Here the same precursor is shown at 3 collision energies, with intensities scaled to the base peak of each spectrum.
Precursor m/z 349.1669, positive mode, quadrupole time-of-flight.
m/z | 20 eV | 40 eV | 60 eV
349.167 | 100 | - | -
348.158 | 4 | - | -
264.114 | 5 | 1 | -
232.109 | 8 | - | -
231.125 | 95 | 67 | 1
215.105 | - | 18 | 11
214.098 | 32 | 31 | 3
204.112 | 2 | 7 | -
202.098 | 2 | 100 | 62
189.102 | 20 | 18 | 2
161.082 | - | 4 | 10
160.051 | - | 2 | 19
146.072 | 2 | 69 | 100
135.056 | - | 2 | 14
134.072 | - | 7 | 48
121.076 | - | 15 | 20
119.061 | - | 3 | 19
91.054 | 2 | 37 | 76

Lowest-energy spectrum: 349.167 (C20H21N4O2+) on top. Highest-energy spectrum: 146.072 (C8H8N3+) on top.
Question: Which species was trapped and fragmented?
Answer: [M+H]+
Question: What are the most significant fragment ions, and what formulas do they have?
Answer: 231.125 C12H15N4O+, 189.102 C11H13N2O+, 146.072 C8H8N3+, 135.056 C7H7N2O+, 121.076 C7H9N2+, 119.061 C7H7N2+, 91.054 C7H7+
Question: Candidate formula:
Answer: C20H20N4O2
Question: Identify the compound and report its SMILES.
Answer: O=C(Nc1ccc(NCc2noc(Cc3ccccc3)n2)cc1)C1CC1
